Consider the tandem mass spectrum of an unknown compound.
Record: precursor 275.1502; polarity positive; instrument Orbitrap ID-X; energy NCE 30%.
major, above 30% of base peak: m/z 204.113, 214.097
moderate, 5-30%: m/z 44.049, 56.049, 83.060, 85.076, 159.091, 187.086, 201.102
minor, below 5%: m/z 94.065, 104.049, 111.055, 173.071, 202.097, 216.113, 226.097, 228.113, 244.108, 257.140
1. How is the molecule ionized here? [M+H]+
2. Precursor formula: C14H19N4O2+
3. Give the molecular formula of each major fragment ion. 214.097 C12H12N3O+; 204.113 C11H14N3O+; 56.049 C3H6N+
4. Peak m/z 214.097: C12H12N3O+
5. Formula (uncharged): C14H18N4O2
6. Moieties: amide; secondary amine; benzene ring; pyrazole
7. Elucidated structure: CNCC(=O)Nc1c(C)n(C)n(-c2ccccc2)c1=O
